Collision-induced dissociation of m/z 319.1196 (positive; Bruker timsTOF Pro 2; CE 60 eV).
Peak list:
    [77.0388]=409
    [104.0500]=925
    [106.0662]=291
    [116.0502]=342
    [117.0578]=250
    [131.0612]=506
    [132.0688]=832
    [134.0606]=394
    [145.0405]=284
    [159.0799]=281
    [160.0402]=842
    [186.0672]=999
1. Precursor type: [M+H]+
2. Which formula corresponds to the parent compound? C18H14N4O2
3. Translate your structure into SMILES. Cc1ccc2oc(C(=O)Nc3cccc(-n4ccnc4)c3)cc2n1
4. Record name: N-[3-(1H-imidazol-1-yl)phenyl]-5-methylfuro[3,2-b]pyridine-2-carboxamide
